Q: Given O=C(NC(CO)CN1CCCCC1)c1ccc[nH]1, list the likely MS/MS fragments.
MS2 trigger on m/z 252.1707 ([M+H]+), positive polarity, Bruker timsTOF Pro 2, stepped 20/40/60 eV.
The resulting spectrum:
m/z: 167.0823, 252.1713, 94.0293, 93.0454, 159.1499, 98.0971, 142.1235, 74.0611, 86.0974, 185.1295, 124.1124, 66.0348
norm. int.: 100.0, 56.5, 47.9, 16.2, 14.6, 12.8, 5.9, 4.2, 3.9, 3.8, 3.7, 2.7
annotation: C8H11N2O2+, C13H22N3O2+, C5H4NO+, C5H5N2+, C8H19N2O+, C6H12N+, C8H16NO+, C3H8NO+, C5H12N+, C9H17N2O2+, C8H14N+, C4H4N+
Ion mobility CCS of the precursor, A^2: 159.0
